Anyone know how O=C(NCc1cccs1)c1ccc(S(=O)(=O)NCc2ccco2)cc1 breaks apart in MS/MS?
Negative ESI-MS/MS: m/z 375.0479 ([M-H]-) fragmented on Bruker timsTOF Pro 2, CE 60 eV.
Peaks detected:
63.962 [18] = O2S-
64.970 [23] = HO2S-
67.017 [10] = C4H3O-
82.996 [100] = C4H3S-
92.050 [58] = C6H6N-
93.034 [39]
104.051 [4] = C7H6N-
104.053 [5]
108.005 [7]
117.048 [6]
119.038 [4] = C7H5NO-
134.048 [21]
139.992 [8] = C6H4O2S-
141.001 [6] = C6H5O2S-
148.040 [3]
185.034 [3]
215.042 [19]
216.049 [62] = C12H10NOS-
231.058 [7]
235.032 [3]
CCS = 195.5
